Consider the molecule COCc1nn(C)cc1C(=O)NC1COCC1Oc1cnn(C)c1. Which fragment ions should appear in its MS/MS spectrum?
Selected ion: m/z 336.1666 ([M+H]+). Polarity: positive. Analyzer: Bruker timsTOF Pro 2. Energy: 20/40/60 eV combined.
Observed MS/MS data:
High, 30-100% at m/z 304.1415 219.0884 153.0668 123.0559.
Mid, 5-30% at m/z 164.0826 138.0670 148.0512 109.0402 336.1669 201.0781 111.0561 277.1299 162.0673 150.0666 132.0565.
Low, 0-5% at m/z 135.0555 86.0610 120.0564 218.1049 95.0609.
